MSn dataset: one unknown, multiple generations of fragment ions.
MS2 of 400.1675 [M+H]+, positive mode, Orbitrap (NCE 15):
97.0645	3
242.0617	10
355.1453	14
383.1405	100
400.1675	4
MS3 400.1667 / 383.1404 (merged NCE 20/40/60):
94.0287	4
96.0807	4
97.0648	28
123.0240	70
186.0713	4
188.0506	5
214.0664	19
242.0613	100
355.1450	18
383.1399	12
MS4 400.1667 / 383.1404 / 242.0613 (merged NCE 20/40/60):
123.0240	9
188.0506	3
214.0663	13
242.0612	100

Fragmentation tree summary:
C21H23FN3O4+, minus H3N gives C21H20FN2O4+, minus C7H11NO2 gives C14H9FNO2+
- What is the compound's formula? C21H22FN3O4
- Report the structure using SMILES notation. C(N)(=O)C1(CNC(=O)c2cccc(NC(=O)c3ccc(F)cc3)c2)CCOCC1
